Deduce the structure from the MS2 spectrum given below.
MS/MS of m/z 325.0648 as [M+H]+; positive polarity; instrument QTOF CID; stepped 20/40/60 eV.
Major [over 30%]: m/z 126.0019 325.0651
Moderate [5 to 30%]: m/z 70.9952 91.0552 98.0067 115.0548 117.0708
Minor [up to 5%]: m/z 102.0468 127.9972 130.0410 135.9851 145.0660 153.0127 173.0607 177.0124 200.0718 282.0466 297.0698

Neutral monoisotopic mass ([M+H]+): 325.0648 - 1.0073 = 324.0575 Da
Formula: C17H12N2O3S, +2.0 ppm, RDBE 13 (one of 94 candidates at 10 ppm).
Main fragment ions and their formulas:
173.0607 C11H9O2+, loss of C6H4N2OS
153.0127 C6H5N2OS+, loss of C11H8O2
117.0708 C9H9+, loss of C8H4N2O3S
115.0548 C9H7+, loss of C8H6N2O3S
Here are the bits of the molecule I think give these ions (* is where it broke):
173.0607 *c1ccc2c(CC)cc(=O)oc2c1
153.0127 *Oc1ncnc2ccsc12
Our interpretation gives 4-ethyl-7-{thieno[3,2-d]pyrimidin-4-yloxy}-2H-chromen-2-one (C17H12N2O3S): CCc1cc(=O)oc2cc(Oc3ncnc4ccsc34)ccc12
